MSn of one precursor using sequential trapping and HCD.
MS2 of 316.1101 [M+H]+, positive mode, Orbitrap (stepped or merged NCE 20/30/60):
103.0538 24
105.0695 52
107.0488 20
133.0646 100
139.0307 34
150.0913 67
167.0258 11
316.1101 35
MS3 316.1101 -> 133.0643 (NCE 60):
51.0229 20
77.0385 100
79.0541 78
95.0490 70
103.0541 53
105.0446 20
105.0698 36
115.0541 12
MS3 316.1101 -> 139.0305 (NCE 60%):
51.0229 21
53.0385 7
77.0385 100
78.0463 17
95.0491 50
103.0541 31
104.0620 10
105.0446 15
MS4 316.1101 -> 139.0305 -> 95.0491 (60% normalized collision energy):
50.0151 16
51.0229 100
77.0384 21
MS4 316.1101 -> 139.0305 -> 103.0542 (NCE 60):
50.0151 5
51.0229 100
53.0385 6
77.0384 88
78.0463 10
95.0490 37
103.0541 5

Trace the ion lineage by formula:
C18H19ClNO2+ -(C9H10ClNO)-> C9H9O+
C18H19ClNO2+ -(C10H11NO2)-> C8H8Cl+ -(ClH)-> C8H7+
Molecular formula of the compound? C18H18ClNO2. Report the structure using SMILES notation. O=C(CCc1cccc(Cl)c1)NCC1COc2ccccc21.
